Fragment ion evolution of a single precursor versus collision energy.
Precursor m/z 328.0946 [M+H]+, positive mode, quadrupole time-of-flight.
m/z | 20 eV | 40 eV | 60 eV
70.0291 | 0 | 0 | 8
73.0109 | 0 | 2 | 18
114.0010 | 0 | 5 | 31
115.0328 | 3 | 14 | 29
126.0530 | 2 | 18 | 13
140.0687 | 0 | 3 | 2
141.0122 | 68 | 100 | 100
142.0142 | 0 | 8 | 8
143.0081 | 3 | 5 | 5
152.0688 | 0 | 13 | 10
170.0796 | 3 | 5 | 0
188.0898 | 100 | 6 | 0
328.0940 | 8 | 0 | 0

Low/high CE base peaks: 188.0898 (C6H13F3NO2+) / 141.0122 (C5H5N2OS+).
Give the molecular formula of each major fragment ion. 188.0898 C6H13F3NO2+, 152.0688 C6H9F3N+, 141.0122 C5H5N2OS+, 126.0530 C4H7F3N+, 115.0328 C4H7N2S+
Formula: C11H16F3N3O3S
Give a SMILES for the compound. s1cc(C)nc1NC(=O)N(CCC(F)(F)F)CC(O)CO
